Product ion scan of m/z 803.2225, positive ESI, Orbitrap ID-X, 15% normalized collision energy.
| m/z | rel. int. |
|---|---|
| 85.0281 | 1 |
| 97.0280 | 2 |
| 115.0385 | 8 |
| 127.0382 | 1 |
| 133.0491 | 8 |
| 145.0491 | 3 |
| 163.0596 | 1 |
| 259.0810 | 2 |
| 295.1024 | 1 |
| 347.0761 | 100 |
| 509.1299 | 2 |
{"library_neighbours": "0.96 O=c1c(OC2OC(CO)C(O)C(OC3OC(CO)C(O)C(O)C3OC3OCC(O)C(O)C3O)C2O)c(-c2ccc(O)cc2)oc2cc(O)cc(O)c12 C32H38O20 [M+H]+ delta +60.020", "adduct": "[M+H]+", "formula": "C34H42O22", "np_class": "Shikimates and Phenylpropanoids / Flavonoids / Flavonols", "smiles": "COc1cc(-c2oc3cc(O)c(OC)c(O)c3c(=O)c2OC2OC(COC3OC(CO)C(O)C(O)C3O)C(O)C(O)C2OC2OCC(O)(CO)C2O)ccc1O", "name": "3-O-[b-D-Apiofuranosyl-(1-2)-[b-D-glucopyranosyl-(", "reported_from": "Spinacia oleracea"}
